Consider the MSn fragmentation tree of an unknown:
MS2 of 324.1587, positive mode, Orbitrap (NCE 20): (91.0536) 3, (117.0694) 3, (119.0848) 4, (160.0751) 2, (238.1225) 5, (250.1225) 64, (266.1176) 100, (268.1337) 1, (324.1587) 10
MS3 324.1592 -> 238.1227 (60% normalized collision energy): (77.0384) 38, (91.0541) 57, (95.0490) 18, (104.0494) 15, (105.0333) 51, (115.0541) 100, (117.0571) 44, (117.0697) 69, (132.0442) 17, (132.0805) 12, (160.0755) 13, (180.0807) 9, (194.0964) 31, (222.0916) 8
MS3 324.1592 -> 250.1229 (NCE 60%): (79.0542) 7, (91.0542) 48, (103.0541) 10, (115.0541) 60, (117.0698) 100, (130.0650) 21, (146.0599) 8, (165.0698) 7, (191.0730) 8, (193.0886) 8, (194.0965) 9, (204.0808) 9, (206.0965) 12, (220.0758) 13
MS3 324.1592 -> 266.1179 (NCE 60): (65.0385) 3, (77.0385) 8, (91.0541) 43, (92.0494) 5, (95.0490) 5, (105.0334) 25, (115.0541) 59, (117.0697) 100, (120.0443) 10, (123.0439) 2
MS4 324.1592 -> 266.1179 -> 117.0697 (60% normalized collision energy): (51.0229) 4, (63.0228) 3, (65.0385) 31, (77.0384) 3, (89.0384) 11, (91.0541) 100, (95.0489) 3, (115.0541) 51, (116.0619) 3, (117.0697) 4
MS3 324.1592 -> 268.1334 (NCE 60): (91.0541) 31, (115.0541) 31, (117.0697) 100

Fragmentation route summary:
C20H22NO3+ -(C4H6O2)-> C16H16NO+
C20H22NO3+ -(C3H6O2)-> C17H16NO+
C20H22NO3+ -(C3H6O)-> C17H16NO2+ -(C8H7NO2)-> C9H9+
C20H22NO3+ -(C3H4O)-> C17H18NO2+
1. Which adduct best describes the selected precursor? [M+H]+
2. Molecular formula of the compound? C20H21NO3
3. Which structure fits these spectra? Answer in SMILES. O=C(Nc1cccc(C2OCCCO2)c1)C1(c2ccccc2)CC1
